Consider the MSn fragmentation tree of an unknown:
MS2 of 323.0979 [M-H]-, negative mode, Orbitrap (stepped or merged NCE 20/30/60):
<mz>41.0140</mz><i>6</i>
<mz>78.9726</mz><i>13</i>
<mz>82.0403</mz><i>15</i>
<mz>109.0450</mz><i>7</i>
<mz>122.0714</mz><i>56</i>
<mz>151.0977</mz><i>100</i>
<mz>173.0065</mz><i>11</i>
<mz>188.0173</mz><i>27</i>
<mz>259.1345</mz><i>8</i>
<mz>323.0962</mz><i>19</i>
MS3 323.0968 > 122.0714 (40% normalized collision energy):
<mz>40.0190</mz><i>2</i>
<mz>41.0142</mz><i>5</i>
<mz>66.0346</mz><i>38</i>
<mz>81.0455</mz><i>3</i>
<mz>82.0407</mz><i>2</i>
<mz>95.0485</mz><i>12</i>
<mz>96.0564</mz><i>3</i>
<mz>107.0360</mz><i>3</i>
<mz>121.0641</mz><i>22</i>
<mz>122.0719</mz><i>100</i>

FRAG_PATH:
C14H16FN4O2S- -(C8H8FNO2S)-> C6H8N3-
State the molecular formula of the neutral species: C14H17FN4O2S
Structure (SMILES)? Cc1nc(C2CCCN2S(=O)(=O)Cc2cccc(F)c2)n[nH]1
Molecule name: 3-{1-[(3-FLUOROPHENYL)METHANESULFONYL]PYRROLIDIN-2-YL}-5-METHYL-4H-1,2,4-TRIAZOLE
